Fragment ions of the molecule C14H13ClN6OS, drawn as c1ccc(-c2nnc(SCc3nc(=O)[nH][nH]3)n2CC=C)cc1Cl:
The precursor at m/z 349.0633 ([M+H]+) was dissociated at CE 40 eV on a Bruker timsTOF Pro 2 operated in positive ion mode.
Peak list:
strong (>30%): 98.035 [C3H4N3O+] 210.997 252.036 [C11H11ClN3S+]
medium (5-30%): 138.011 212.005 [C8H7ClN3S+] 224.005 [C9H7ClN3S+] 236.005 [C10H7ClN3S+]
CCS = 181.1
